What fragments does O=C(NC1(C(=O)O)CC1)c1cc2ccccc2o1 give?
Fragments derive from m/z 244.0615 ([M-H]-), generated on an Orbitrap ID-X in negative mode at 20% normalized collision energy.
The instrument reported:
244.061/58 C13H10NO4-
200.071/6 C12H10NO2-
173.060/5
161.024/4
126.019/6 C5H4NO3-
117.034/100 C8H5O-
94.029/6 C5H4NO-
41.998/2 CNO-
